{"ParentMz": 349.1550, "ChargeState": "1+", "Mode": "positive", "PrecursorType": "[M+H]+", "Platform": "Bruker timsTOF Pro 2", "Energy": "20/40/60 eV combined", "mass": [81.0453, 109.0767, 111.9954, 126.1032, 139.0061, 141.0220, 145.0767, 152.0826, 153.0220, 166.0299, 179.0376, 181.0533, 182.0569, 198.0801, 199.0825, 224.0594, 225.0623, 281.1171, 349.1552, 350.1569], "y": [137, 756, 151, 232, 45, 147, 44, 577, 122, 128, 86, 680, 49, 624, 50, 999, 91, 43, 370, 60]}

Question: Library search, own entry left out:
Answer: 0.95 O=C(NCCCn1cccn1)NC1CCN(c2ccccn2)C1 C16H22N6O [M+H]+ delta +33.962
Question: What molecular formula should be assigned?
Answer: C16H21ClN6O
Question: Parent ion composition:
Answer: C16H22ClN6O+
Question: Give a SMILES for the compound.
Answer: C(CCNC(=O)NC1CCN(c2ncccc2Cl)C1)n1cccn1
Question: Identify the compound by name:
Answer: 3-[1-(3-chloropyridin-2-yl)pyrrolidin-3-yl]-1-[3-(1H-pyrazol-1-yl)propyl]urea
